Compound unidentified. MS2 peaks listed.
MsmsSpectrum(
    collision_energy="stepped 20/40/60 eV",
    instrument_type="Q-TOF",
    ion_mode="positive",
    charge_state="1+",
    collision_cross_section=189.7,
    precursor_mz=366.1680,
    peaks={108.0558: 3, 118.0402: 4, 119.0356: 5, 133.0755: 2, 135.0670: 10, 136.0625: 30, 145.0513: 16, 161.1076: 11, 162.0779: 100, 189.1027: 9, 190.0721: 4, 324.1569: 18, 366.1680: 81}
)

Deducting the [M+H]+ adduct from the precursor gives 366.1680 - 1.0073 = 365.1607 Da.
Elemental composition C18H19N7O2 (+1.9 ppm, RDBE 13), picked from 69 formulas within 10 ppm.
Annotated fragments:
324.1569 C16H18N7O+, loss of ketene (C2H2O)
162.0779 C7H8N5+, loss of C11H12N2O2
161.1076 C10H13N2+, loss of C8H7N5O2
145.0513 C7H5N4+, loss of C11H15N3O2
136.0625 C5H6N5+, loss of C13H14N2O2; protonated adenine
Output: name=N-(1-acetyl-2,3-dihydro-1H-indol-4-yl)-2-(6-amino-9H-purin-9-yl)propanamide; formula=C18H19N7O2; smiles=CC(=O)N1CCc2c(NC(=O)C(C)n3cnc4c(N)ncnc43)cccc21
Spatial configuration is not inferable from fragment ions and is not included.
